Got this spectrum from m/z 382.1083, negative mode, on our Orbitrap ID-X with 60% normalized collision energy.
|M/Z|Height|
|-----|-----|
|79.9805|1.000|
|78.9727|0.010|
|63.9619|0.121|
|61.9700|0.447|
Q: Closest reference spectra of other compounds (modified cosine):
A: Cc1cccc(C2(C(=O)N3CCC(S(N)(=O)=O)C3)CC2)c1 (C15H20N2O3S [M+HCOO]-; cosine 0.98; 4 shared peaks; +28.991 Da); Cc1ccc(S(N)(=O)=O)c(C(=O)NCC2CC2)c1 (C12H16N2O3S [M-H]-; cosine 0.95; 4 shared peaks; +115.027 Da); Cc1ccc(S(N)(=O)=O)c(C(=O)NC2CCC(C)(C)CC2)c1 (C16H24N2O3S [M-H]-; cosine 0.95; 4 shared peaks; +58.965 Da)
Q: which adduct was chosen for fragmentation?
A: [M+HCOO]-
Q: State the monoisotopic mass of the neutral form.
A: 337.1096
Q: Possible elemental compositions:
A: C15H19N3O4S (+1.4 ppm), C14H21ClFNO5 (+2.6 ppm), C14H24ClNO4S (-4.0 ppm); 36 CHNOPSFCl formulas within 5 ppm
Q: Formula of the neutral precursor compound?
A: C15H19N3O4S
Q: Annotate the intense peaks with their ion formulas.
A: 79.9805 H2NO2S-; 63.9619 O2S-; 61.9700 NOS-
Q: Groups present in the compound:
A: amide; sulfonamide; benzene ring; pyrrolidine
Q: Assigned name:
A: N-cyclopropyl-4-(3-sulfamoylpyrrolidine-1-carbonyl)benzamide
Q: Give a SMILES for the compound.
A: NS(=O)(=O)C1CCN(C(=O)c2ccc(C(=O)NC3CC3)cc2)C1
